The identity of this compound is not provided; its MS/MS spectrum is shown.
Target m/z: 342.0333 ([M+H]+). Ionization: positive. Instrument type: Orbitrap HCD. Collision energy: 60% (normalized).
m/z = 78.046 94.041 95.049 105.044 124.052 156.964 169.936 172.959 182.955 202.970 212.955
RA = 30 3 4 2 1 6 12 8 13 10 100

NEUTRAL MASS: 341.0263
PRECURSOR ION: C14H17BrNO4+
FRAGMENTS: 212.955 C8H6BrO2+; 172.959 C6H6BrO+; 169.936 C6H3BrO+; 156.964 C6H6Br+; 95.049 C6H7O+; 94.041 C6H6O+; 78.046 C6H6+
FORMULA: C14H16BrNO4
RDBE: 7
SMILES: COC(=O)C1CCCN1C(=O)c1ccc(OC)c(Br)c1
